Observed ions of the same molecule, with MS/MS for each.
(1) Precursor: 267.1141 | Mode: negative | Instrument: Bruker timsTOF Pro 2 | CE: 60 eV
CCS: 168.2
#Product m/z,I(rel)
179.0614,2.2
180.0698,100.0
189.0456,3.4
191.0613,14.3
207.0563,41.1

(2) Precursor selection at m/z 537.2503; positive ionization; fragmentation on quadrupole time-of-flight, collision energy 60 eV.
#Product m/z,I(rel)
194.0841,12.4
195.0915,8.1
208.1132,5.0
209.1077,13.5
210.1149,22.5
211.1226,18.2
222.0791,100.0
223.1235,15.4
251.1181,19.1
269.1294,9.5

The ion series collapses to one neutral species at 268.1214 from 267.1141 as [M-H]-; 268.1215 from 537.2503 as [2M+H]+.
FORMULA: C16H16N2O2
FRAGMENTS: from the [2M+H]+ precursor, 251.1181 C16H15N2O+, 223.1235 C15H15N2+, 222.0791 C14H10N2O+, 211.1226 C14H15N2+, 209.1077 C14H13N2+
SMILES: CCn1c2ccccc2c2cc(NC(=O)CO)ccc21
